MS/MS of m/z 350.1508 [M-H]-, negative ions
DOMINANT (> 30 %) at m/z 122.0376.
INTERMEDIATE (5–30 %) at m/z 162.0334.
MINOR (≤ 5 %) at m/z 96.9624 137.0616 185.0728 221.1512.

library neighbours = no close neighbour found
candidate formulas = C20H21N3O3 (-0.6 ppm), C15H30ClN3S2 (+3.2 ppm), C11H26N7O2PS (-7.3 ppm), C21H19F2N3 (+9.6 ppm); 52 CHNOPSFCl formulas within 10 ppm
formula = C20H21N3O3
groups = amide; methoxy; benzene ring; pyrazole
smiles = COc1cc(C)ccc1OCC(=O)Nc1c(C)cnn1-c1ccccc1
instrument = Bruker timsTOF Pro 2
collision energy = 60 eV
ccs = 184.6
